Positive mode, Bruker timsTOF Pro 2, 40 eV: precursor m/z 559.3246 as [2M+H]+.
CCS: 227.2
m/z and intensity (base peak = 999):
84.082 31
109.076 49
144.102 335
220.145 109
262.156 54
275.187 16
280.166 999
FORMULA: C14H21N3O3
SMILES: Cc1n[nH]c(C)c1CC(=O)N1CCCCC1CC(=O)O
NAME: 2-{1-[2-(3,5-dimethyl-1H-pyrazol-4-yl)acetyl]piperidin-2-yl}acetic acid
